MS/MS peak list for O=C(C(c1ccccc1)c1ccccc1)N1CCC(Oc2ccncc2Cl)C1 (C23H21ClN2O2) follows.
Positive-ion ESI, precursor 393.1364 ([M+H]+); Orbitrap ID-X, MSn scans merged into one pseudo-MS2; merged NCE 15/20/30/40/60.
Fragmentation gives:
- dominant, above 30% of base peak: 70.0649 [C4H8N+]	167.0854 [C13H11+]	264.1382 [C18H18NO+]	393.1360 [C23H22ClN2O2+]
- intermediate, 5-30%: 91.0540 [C7H7+]	118.0648 [C8H8N+]	130.0052 [C5H5ClNO+]	131.0854	158.0962 [C11H12N+]	287.0948 [C16H16ClN2O+]
- minor, below 5%: 68.0493 [C4H6N+]	152.0618	159.1038 [C11H13N+]	165.0698 [C13H9+]
